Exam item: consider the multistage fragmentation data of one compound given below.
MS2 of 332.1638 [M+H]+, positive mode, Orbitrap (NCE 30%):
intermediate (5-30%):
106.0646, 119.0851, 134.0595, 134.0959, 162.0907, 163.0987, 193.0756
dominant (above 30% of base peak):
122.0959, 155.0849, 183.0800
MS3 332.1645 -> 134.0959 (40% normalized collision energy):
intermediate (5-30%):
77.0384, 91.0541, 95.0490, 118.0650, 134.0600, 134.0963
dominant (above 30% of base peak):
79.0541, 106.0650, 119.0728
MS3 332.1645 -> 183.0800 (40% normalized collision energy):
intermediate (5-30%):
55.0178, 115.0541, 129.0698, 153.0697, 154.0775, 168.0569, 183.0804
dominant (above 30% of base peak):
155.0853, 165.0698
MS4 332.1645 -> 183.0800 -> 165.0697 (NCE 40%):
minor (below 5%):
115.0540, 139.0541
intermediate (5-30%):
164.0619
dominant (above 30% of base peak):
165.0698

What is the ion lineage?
C22H22NO2+ -(C13H10O2)-> C9H12N+
C22H22NO2+ -(C9H11NO)-> C13H11O+ -(H2O)-> C13H9+
Formula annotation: C22H21NO2. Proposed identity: 2-([1,1'-biphenyl]-2-yloxy)-N-(4-ethylphenyl)acetamide. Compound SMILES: CCc1ccc(NC(=O)COc2ccccc2-c2ccccc2)cc1.
